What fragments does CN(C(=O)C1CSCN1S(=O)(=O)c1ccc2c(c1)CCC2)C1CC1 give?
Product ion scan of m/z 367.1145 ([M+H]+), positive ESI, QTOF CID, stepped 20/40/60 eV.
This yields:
mass = [84.081, 91.054, 115.055, 117.070, 181.032, 185.075, 268.046, 367.114];
ab = [74, 162, 373, 1000, 460, 178, 442, 243];
ann = ["C5H10N+", "C7H7+", "C9H7+", "C9H9+", "C9H9O2S+", "C8H13N2OS+", "C12H14NO2S2+", "C17H23N2O3S2+"]
CCS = 182.9
